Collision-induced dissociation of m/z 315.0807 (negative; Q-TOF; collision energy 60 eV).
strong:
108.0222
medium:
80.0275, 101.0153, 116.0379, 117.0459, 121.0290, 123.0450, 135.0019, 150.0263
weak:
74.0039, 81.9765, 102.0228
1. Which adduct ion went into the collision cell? [M-H]-
2. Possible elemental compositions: C16H16N2O3S (-0.6 ppm), C17H9FN6 (+2.2 ppm), C13H26Cl2S2 (+8.5 ppm); 66 CHNOPSFCl formulas within 10 ppm
3. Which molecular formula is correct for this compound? C16H16N2O3S
4. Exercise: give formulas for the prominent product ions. 135.0019 C6H3N2S-; 123.0450 C7H7O2-; 108.0222 C6H4O2-
5. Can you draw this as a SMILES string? CCc1cc(C#N)c(NC(=O)COc2cccc(OC)c2)s1
6. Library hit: N-(3-cyano-5-ethylthiophen-2-yl)-2-(3-methoxyphenoxy)acetamide
